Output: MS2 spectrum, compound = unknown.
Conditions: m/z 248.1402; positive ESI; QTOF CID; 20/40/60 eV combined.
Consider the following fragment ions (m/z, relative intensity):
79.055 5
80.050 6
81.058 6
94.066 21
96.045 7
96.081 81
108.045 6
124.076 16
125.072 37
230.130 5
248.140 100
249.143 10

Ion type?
[M+H]+
Neutral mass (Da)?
247.1321
What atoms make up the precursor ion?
C13H18N3O2+
Exercise: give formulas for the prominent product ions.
125.072 C6H9N2O+; 124.076 C7H10NO+; 96.081 C6H10N+; 96.045 C5H6NO+; 94.066 C6H8N+
Which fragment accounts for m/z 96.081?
C6H10N+
The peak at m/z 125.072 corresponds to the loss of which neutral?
C7H9NO
Formula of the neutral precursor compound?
C13H17N3O2
What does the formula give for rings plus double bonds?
7
Moieties:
amide; phenol; secondary amine; pyridine; pyrrolidine
Suggested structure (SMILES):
O=C(NCc1cncc(O)c1)C12CCC1CNC2
Which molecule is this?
rac-(1R,5R)-N-[(5-hydroxypyridin-3-yl)methyl]-3-azabicyclo[3.2.0]heptane-1-carboxamide
